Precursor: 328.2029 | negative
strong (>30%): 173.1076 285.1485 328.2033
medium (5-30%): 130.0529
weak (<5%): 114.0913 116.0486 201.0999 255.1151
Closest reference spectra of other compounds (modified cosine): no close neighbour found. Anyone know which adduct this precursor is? [M-H]-. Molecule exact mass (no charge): 329.2103. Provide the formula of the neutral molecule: C19H27N3O2. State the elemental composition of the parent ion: C19H26N3O2-. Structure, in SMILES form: CC(C)N(Cc1ccc(C#N)cc1)C(=O)CNC(=O)CC(C)(C)C. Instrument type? Bruker timsTOF Pro 2. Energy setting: 20 eV. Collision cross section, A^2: 193.6.
